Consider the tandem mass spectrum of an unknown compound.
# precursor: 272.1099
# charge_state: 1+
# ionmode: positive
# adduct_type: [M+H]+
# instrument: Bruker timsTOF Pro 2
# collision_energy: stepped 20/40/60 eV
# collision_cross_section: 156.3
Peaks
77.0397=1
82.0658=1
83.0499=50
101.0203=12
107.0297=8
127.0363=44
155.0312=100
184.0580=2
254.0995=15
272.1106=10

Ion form [M+H]+; neutral M computed as 272.1099 - 1.0073 = 271.1026.
Note: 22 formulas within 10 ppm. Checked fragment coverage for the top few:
C8H13N7O4 -1.0 ppm, 97%
C13H15F2NO3 +2.3 ppm, 100%
C7H16F2N5O2P +6.1 ppm, 78%
C9H22NO4PS +7.0 ppm, 91%
C6H18FN7S2 -8.4 ppm, 85%
m/z 107.0297 fits C7H4F+ from C13H15F2NO3 but has no sub-formula in C8H13N7O4.
best_formula=C13H15F2NO3 ppm_error=+2.3 rdbe=6
The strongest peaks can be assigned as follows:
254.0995 C13H14F2NO2+, loss of water (H2O)
155.0312 C8H5F2O+, loss of C5H11NO2
127.0363 C7H5F2+, loss of C6H11NO3
107.0297 C7H4F+, loss of C6H12FNO3
83.0499 C5H7O+, loss of C8H9F2NO2
Q: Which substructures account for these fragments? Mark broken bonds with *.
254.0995 *C1(CNC(=O)c2cc(C)c(F)cc2F)CCOC1
155.0312 *C(=O)c1cc(C)c(F)cc1F
127.0363 *c1cc(C)c(F)cc1F
83.0499 *CC1(*)CCOC1
Structure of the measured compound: 2,4-difluoro-N-[(3-hydroxyoxolan-3-yl)methyl]-5-methylbenzamide, C13H15F2NO3, Cc1cc(C(=O)NCC2(O)CCOC2)c(F)cc1F.
